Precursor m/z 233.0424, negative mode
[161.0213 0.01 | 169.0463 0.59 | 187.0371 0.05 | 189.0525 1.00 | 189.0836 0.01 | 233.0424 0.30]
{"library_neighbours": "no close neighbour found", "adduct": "[M-H]-", "candidate_formulas": "C8H14N2O2S2 (0.0 ppm), C8H11F5S (-2.1 ppm), C7H14Cl2F2N2 (-2.3 ppm), C16H10S (-2.8 ppm), C10H9F3O3 (-3.0 ppm); 11 CHNOPSFCl formulas within 5 ppm", "formula": "C10H9F3O3", "fragments": "189.0525 C9H8F3O-; 187.0371 C9H6F3O-; 169.0463 C9H7F2O-", "name": "2-hydroxy-2-[3-(trifluoromethyl)phenyl]propanoic acid", "smiles": "c1cc(C(F)(F)F)cc(C(C)(O)C(=O)O)c1", "instrument": "Orbitrap ID-X", "collision_energy": "15% (normalized)"}
